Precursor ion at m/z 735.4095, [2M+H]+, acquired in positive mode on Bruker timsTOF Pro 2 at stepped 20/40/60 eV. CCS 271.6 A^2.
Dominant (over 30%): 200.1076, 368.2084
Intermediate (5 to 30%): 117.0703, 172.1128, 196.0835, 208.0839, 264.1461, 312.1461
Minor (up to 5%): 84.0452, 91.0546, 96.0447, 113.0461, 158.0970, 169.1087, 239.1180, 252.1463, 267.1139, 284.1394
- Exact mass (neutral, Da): 367.2008
- Top-ranked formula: C20H25N5O2
- Identify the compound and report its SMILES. CC(C)(C)n1cc(C(=O)NC2CC(=O)N(C3CC3c3ccccc3)C2)nn1
